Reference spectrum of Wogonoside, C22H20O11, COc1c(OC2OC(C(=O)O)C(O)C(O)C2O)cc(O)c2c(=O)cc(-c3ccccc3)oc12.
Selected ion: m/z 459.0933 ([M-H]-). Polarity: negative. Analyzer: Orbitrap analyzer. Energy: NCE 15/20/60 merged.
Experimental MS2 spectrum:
strong (>30%): 283.0602 268.0368 113.0240 175.0243
medium (5-30%): 163.0032 459.0924 59.0133 85.0290 71.0133 103.0032
weak (<5%): 99.0083 184.0525
